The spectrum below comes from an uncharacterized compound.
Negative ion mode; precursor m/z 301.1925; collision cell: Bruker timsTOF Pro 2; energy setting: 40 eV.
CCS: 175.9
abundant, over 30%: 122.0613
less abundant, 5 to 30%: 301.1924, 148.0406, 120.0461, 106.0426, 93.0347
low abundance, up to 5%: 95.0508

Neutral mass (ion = [M-H]-): 301.1925 + 1.0073 = 302.1998 Da.
With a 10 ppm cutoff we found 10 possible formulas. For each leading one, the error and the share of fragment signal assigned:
C18H26N2O2 +1.2 ppm, 92%
C15H27FN2O3 -2.6 ppm, 87%
C16H31O3P -4.3 ppm, 17%
C11H23FN8O +6.3 ppm, 87%
Selected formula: C18H26N2O2 (error +1.2 ppm, RDBE 7).
Interpreting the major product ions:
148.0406 C8H6NO2-, loss of C10H19N
122.0613 C7H8NO-, loss of C11H17NO
120.0461 C7H6NO-, loss of C11H19NO
106.0426 C7H6O-, loss of C11H19N2O
93.0347 C6H5O-, loss of C12H20N2O
Substructures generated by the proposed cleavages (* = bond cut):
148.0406 *C(=O)NCc1cccc(O)c1
122.0613 *NCc1cccc(O)c1
120.0461 *NCc1cccc(O)c1
106.0426 *Cc1cccc(O)c1
Conclusion: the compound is N(Cc1cccc(O)c1)C(=O)NC1CC2CCC1(C)C2(C)C, formula C18H26N2O2.
